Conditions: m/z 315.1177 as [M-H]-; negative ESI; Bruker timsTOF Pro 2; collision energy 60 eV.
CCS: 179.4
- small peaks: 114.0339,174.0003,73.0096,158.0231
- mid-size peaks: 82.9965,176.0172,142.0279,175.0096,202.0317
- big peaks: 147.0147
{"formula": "C17H20N2O2S", "groups": "amide; pyridine; piperidine; thiophene", "name": "3-(2-ethylpiperidine-1-carbonyl)-6-(thiophen-2-yl)-1,2-dihydropyridin-2-one", "smiles": "CCC1CCCCN1C(=O)c1ccc(-c2cccs2)[nH]c1=O"}
